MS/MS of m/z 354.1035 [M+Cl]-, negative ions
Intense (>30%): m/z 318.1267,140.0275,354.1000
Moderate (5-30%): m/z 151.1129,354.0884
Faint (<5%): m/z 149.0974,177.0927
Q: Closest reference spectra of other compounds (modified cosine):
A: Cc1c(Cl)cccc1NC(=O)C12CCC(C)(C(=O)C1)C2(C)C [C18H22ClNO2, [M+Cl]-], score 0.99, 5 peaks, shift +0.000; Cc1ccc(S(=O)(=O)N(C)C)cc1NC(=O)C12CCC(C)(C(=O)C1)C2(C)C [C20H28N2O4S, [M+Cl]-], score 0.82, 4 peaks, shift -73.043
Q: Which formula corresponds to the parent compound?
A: C18H22ClNO2
Q: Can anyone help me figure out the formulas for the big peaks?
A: 318.1267 C18H21ClNO2-; 151.1129 C10H15O-; 149.0974 C10H13O-; 140.0275 C7H7ClN-
Q: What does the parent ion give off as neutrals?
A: ClH (hydrogen chloride) to 318.1267
Q: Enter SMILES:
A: Cc1ccc(NC(=O)C23CCC(C)(C(=O)C2)C3(C)C)cc1Cl
Q: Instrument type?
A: Orbitrap ID-X
Q: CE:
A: NCE 15/20/60 merged
